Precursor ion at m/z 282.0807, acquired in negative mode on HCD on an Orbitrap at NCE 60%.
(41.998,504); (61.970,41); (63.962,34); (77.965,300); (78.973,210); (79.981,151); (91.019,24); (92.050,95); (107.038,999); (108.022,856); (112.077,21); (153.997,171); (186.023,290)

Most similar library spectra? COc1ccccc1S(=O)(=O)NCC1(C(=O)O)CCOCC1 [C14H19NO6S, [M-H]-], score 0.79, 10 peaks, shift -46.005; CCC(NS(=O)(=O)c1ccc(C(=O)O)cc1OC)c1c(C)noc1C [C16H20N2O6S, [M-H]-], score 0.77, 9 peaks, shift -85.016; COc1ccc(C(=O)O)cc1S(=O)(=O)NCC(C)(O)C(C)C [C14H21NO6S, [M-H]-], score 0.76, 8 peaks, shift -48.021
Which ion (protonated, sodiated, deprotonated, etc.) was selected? [M-H]-
Based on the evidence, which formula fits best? C13H17NO4S
For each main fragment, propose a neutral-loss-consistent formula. 186.023 C7H8NO3S-; 77.965 NO2S-; 41.998 CNO-
Translate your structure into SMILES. COc1ccccc1S(=O)(=O)NC(=O)C1CC1(C)C
